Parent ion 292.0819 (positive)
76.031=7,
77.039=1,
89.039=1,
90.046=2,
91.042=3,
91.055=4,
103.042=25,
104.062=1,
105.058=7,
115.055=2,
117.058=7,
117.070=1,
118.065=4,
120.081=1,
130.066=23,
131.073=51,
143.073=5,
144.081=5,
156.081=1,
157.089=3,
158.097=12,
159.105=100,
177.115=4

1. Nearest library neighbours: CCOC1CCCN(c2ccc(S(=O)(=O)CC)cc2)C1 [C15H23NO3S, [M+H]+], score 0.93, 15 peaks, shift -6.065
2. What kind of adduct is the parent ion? [M+H]+
3. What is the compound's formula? C12H15F2NO3S
4. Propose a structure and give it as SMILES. O=S(=O)(c1ccc(N2CCCC(O)C2)cc1)C(F)F
5. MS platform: Bruker timsTOF Pro 2
6. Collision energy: 60 eV
7. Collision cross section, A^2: 166.2
